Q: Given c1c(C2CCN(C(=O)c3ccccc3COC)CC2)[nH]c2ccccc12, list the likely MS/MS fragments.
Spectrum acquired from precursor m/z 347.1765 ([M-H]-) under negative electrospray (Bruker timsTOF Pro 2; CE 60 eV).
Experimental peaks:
102.034:87 105.035:21 116.051:40 119.051:20 132.046:346 140.051:22 142.067:72 153.058:89 154.066:37 155.074:999 168.082:268 170.097:802 180.082:34 182.096:128
CCS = 192.0
